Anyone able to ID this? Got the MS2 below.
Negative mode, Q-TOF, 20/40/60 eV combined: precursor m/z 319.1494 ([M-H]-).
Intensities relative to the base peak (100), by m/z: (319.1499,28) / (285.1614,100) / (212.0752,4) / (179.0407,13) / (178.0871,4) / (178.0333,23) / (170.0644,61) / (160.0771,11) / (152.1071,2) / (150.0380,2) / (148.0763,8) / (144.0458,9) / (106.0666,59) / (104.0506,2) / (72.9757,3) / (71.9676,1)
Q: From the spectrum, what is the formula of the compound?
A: C17H24N2O2S
Q: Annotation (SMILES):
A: Cc1ccc(NC(=O)CSCC(=O)NC2CCCC2C)cc1
